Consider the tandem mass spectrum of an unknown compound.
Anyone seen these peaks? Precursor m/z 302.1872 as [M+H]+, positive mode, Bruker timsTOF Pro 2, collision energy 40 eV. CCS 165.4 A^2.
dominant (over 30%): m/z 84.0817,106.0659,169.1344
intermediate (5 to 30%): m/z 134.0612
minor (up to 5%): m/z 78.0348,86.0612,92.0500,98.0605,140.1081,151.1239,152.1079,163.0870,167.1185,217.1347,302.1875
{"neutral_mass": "301.1790", "formula": "C17H23N3O2", "smiles": "O=C(CCc1cccnc1)N1CCCC(N2CCCC2=O)C1"}
